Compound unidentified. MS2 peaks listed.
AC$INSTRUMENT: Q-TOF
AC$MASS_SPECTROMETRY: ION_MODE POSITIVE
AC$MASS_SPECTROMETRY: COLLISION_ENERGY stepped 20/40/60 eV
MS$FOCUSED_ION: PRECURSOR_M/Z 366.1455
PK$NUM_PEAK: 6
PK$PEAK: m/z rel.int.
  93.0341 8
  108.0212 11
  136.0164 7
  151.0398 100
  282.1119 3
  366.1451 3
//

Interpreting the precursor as [M+H]+ gives M = 366.1455 - 1.0073, i.e. 365.1382 Da.
Against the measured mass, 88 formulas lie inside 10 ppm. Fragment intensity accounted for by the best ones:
C13H19N9O2S -0.1 ppm, 100%
C20H19N3O4 +1.8 ppm, 100%
C12H20F5N3O4 +2.3 ppm, 100%
C10H17F2N9O4 +2.9 ppm, 100%
Fragment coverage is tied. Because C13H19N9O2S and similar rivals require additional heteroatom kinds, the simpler C20H19N3O4 is chosen (+1.8 ppm; RDBE 13).
Major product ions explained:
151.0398 C8H7O3+, loss of C12H13N3O
93.0341 C6H5O+, loss of C14H15N3O3
Best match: COc1ccc(O)cc1C(=O)N1Cc2ccccc2CC1c1nnc(C)o1 [C20H19N3O4]
